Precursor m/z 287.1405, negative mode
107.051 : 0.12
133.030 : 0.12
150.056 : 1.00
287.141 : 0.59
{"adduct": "[M-H]-", "formula": "C16H20N2O3", "precursor_ion": "C16H19N2O3-", "name": "2-(2-hydroxyphenyl)-N-[1-(2-methylcyclopropyl)-5-oxopyrrolidin-3-yl]acetamide", "smiles": "CC1CC1N1CC(NC(=O)Cc2ccccc2O)CC1=O", "instrument": "Bruker timsTOF Pro 2", "collision_energy": "20 eV", "ccs": "170.1"}
